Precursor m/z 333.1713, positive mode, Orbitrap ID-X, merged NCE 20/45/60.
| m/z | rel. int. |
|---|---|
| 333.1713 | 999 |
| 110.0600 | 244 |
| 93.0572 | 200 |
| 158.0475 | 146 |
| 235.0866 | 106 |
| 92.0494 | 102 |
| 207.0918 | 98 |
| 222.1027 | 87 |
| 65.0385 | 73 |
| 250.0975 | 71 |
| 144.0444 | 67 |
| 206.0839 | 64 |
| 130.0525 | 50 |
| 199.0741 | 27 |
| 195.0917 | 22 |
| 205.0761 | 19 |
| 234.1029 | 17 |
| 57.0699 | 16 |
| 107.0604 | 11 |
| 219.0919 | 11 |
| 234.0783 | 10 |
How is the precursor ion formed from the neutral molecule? [M+H]+. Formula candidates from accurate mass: C14H25ClF4N2 (-0.6 ppm), C20H20N4O (+0.9 ppm), C17H21FN4O2 (-2.5 ppm); 23 CHNOPSFCl formulas within 5 ppm. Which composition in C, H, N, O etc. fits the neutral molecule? C20H20N4O. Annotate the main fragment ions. 235.0866 C15H11N2O+, 110.0600 C6H8NO+, 93.0572 C6H7N+. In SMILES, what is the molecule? CCCCc1nnc(-c2cc3ccccc3n2Cc2ccccn2)o1.
